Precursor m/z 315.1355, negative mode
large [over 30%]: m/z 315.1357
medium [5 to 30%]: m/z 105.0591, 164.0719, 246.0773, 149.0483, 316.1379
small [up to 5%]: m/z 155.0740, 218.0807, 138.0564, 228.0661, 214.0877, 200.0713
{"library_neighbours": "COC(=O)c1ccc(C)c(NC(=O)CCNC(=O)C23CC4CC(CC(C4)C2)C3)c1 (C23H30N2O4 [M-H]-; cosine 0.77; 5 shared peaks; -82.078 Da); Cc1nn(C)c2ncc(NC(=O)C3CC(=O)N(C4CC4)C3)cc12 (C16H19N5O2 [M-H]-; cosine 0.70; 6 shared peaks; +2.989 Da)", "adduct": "[M-H]-", "candidate_formulas": "C10H26ClN4O3P (-1.0 ppm), C17H20N2O4 (+1.5 ppm), C20H19F3 (-3.5 ppm), C10H25FN4O2S2 (+7.8 ppm); 47 CHNOPSFCl formulas within 10 ppm", "formula": "C17H20N2O4", "smiles": "COC(=O)c1ccc(C)c(NC(=O)C2CC(=O)N(C3CC3)C2)c1", "instrument": "Bruker timsTOF Pro 2", "collision_energy": "20/40/60 eV combined", "ccs": "183.4"}
